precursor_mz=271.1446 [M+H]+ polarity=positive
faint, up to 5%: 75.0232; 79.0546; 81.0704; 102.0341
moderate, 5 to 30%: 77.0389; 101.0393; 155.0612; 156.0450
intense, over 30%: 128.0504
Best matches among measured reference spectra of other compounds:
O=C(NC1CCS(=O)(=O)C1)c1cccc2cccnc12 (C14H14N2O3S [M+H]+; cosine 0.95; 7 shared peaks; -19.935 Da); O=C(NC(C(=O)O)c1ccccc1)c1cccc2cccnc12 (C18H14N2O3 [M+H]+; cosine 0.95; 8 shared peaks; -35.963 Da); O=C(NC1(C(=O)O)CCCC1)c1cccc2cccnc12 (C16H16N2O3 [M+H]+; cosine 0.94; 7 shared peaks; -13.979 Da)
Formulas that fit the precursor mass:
C9H18N8S (-0.7 ppm), C16H18N2O2 (+1.8 ppm), C15H23ClO2 (-4.9 ppm); 20 CHNOPSFCl formulas within 10 ppm
State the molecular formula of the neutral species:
C16H18N2O2
Write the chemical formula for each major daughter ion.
156.0450 C10H6NO+, 128.0504 C9H6N+, 77.0389 C6H5+
Give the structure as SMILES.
O=C(NC1CCC(O)CC1)c1cccc2cccnc12
Instrument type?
Bruker timsTOF Pro 2
Which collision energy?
60 eV
CCS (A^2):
166.6
